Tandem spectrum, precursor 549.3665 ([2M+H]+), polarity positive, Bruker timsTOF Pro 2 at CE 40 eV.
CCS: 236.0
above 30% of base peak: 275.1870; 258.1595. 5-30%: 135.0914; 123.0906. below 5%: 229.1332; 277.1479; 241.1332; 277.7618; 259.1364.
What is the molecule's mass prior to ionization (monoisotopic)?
274.1794
Which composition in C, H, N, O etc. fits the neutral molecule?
C15H22N4O
Label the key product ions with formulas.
275.1870 C15H23N4O+; 258.1595 C15H20N3O+; 229.1332 C14H17N2O+; 135.0914 C8H11N2+; 123.0906 C7H11N2+
Structure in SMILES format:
Cn1nc(C2CC2)cc1CNC(=O)C1CC(N)C2CC12
